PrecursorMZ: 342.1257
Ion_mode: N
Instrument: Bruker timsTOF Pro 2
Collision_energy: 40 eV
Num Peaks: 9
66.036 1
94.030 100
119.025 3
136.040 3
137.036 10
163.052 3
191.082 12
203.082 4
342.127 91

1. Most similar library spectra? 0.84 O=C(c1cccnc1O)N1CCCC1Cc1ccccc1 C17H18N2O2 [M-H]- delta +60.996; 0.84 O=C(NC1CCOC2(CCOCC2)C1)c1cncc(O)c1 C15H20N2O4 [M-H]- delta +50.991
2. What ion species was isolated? [M-H]-
3. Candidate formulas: C18H18FN3O3 (-0.7 ppm), C14H27Cl2NO4 (+3.7 ppm), C10H25N5O4S2 (-5.3 ppm), C16H15F2N7 (-7.9 ppm), C12H25NO8S (+8.4 ppm); 60 CHNOPSFCl formulas within 10 ppm
4. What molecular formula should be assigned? C18H18FN3O3
5. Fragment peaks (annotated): 191.082 C10H11N2O2-, 137.036 C6H5N2O2-, 94.030 C5H4NO-
6. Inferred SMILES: O=C(NC1CCN(C(=O)c2ccccc2F)CC1)c1ncccc1O
